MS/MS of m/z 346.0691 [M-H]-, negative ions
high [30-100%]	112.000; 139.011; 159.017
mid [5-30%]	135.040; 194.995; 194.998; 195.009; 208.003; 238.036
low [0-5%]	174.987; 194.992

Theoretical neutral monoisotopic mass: 347.0761. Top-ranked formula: C13H13ClF3N5O. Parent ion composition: C13H12ClF3N5O-. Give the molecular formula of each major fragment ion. 238.036 C8H8ClF3N3-; 194.995 C6H3ClF3N2-; 174.987 C6H2ClF2N2-; 159.017 C6H2F3N2-; 139.011 C6HF2N2-. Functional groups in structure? amide, pyridine, pyrazole, trifluoromethyl, aryl chloride. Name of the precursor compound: N-(2-{[3-chloro-5-(trifluoromethyl)pyridin-2-yl]amino}ethyl)-2-(1H-pyrazol-1-yl)acetamide. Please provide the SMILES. O=C(Cn1cccn1)NCCNc1ncc(C(F)(F)F)cc1Cl. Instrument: Bruker timsTOF Pro 2. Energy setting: 60 eV. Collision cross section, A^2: 172.4.
